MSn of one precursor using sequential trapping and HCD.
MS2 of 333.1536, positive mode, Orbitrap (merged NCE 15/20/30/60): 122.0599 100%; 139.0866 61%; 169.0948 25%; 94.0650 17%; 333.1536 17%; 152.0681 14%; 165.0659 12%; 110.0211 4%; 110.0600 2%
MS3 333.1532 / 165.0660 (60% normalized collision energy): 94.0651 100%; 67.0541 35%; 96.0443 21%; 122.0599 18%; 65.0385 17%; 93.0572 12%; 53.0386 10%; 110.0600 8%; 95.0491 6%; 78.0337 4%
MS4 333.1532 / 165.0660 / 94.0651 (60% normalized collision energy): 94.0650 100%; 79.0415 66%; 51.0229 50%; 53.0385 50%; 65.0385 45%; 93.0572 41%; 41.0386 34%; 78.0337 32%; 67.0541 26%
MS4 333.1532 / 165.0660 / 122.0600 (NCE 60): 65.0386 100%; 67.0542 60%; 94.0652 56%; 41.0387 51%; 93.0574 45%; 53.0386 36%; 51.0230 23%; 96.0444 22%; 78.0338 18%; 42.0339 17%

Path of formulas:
C14H20F3N4O2+, minus C6H11F3N2 gives C8H9N2O2+, minus C2HNO2 gives C6H8N+
C14H20F3N4O2+, minus C6H11F3N2 gives C8H9N2O2+, minus CHNO gives C7H8NO+
{"adduct": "[M+H]+", "formula": "C14H19F3N4O2", "smiles": "Cc1c[nH]c(=O)c(CNC(=O)NC2CCN(CC(F)(F)F)C2)c1"}
